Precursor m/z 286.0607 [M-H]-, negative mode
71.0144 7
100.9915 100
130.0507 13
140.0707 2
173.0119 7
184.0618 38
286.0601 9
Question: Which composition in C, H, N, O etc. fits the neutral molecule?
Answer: C11H14ClN3O4
Question: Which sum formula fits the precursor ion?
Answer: C11H13ClN3O4-
Question: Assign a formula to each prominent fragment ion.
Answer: 184.0618 C8H10NO4-; 130.0507 C5H8NO3-; 100.9915 C3H2ClN2-; 71.0144 C3H3O2-
Question: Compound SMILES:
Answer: C1OCCN(C(=O)CCn2cc(Cl)cn2)C1C(=O)O
Question: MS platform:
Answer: Bruker timsTOF Pro 2
Question: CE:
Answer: 20 eV
Question: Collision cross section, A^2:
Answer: 162.1
